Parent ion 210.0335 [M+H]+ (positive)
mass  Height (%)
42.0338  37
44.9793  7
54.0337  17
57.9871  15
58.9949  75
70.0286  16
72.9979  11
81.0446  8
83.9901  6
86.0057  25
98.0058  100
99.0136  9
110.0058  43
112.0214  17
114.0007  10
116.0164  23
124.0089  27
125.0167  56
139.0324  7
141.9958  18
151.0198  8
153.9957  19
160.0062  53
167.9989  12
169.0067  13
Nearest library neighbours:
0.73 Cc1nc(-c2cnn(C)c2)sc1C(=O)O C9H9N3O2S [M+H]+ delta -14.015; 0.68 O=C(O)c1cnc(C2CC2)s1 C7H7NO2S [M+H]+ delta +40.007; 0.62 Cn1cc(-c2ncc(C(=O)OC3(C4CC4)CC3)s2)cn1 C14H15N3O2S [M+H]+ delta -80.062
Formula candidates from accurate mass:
C6HF2N7 (+0.4 ppm), C8H7N3O2S (+1.6 ppm), C7H9ClFNO3 (+3.5 ppm), C5H8FN3O3S (-3.9 ppm); 6 CHNOPSFCl formulas within 5 ppm
Predicted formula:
C8H7N3O2S
Identify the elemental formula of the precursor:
C8H8N3O2S+
Identify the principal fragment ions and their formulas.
114.0007 C4H4NOS+; 86.0057 C3H4NS+; 81.0446 C4H5N2+
Degree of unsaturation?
7
Top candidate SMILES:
Cn1cc(-c2ncc(C(=O)O)s2)cn1
Instrument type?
Orbitrap ID-X
Which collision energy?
60% (normalized)
